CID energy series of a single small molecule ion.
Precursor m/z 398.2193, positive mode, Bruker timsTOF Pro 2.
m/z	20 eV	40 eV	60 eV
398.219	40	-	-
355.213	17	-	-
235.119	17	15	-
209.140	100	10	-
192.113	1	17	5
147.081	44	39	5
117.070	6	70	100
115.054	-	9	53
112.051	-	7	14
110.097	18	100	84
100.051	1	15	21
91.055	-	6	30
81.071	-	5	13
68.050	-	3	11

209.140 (C10H17N4O+) rules the low-energy spectrum, and 117.070 (C9H9+) rules the high-energy one.
Adduct: [M+H]+
Fragments: 235.119 C11H15N4O2+; 209.140 C10H17N4O+; 192.113 C10H14N3O+; 147.081 C10H11O+; 117.070 C9H9+; 115.054 C9H7+; 112.051 C4H6N3O+; 110.097 C7H12N+
Formula: C21H27N5O3
Smiles: Cn1c(C2C(C3CC3)CCN2C(=O)NCc2cccc3c2CCOC3)n[nH]c1=O
